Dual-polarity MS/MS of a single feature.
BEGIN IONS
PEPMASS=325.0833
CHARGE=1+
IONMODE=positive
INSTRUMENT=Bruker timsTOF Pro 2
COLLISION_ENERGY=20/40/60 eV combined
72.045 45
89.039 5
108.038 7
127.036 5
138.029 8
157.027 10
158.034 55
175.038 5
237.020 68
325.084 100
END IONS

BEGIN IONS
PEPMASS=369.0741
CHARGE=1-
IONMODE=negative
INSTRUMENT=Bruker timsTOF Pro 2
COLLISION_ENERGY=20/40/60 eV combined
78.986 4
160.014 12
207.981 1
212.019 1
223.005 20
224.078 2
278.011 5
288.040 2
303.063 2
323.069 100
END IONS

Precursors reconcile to 324.0760 from 325.0833 as [M+H]+; 324.0759 from 369.0741 as [M+HCOO]-.
Question: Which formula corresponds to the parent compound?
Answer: C12H15F3N2O3S
Question: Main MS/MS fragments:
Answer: from the [M+H]+ precursor, 237.020 C9H8F3O2S+, 175.038 C8H9F2S+, 158.034 C8H5F3+, 157.027 C8H4F3+, 72.045 C3H6NO+
Question: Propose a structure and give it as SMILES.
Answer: CN(C)C(=O)NCc1cc(C(F)(F)F)cc(S(C)(=O)=O)c1
